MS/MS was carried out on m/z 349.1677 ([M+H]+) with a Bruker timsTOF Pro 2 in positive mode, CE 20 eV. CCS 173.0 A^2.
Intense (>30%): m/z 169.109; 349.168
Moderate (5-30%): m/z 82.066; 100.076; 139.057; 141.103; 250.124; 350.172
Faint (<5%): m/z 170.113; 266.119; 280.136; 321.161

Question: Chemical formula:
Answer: C17H21FN4O3
Question: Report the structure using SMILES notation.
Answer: COc1ccc(CCC(=O)N2CCC(O)(Cn3ccnn3)C2)cc1F
